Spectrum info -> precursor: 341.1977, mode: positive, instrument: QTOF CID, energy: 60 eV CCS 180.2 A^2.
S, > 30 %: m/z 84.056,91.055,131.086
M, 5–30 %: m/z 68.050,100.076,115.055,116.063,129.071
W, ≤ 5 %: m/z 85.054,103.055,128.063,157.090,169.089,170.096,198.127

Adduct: [M+H]+
Precursor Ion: C19H25N4O2+
Fragments: 131.086 C10H11+; 100.076 C5H10NO+; 91.055 C7H7+; 84.056 C3H6N3+; 68.050 C4H6N+
Diagnostic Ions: 91.055 = benzyl/tropylium
Formula: C19H24N4O2
Groups: amide, methoxy, benzene ring, pyrrolidine
Smiles: COC1CC(c2nncn2C)N(C(=O)Cc2ccc3c(c2)CCC3)C1
